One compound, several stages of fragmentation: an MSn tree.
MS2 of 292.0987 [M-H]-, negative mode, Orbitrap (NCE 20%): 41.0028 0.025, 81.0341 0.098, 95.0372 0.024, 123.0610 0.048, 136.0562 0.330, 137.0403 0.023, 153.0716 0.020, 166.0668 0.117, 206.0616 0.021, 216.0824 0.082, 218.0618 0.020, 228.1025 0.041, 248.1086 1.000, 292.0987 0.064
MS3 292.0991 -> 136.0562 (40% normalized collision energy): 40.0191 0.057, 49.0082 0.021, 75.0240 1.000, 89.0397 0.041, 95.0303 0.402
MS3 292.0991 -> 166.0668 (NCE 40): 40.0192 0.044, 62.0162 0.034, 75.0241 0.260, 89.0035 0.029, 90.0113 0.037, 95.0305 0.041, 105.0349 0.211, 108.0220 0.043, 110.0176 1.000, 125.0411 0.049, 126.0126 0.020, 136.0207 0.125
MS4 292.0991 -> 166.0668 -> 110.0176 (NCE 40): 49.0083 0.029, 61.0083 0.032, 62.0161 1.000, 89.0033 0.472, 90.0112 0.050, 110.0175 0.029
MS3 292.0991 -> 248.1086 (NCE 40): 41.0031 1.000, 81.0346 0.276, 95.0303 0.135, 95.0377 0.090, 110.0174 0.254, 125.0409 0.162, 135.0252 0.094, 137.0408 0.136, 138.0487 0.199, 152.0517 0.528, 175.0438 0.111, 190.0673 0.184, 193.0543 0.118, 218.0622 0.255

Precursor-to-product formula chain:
C15H15FNO4- -(C7H8O4)-> C8H7FN-
C15H15FNO4- -(CO2)-> C14H15FNO2-
{"formula": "C15H16FNO4", "smiles": "COc1ccc(C(C)NCc2ccc(C(=O)O)o2)cc1F"}
